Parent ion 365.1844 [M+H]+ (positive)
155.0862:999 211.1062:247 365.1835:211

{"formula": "C20H23F3N2O", "fragments": "211.1062 C8H14F3N2O+", "smiles": "CC(c1cccc2ccccc12)N1CCC(C(=O)NCC(F)(F)F)CC1", "name": "1-[1-(naphthalen-1-yl)ethyl]-N-(2,2,2-trifluoroethyl)piperidine-4-carboxamide", "instrument": "Bruker timsTOF Pro 2", "collision_energy": "20 eV", "ccs": "182.8"}
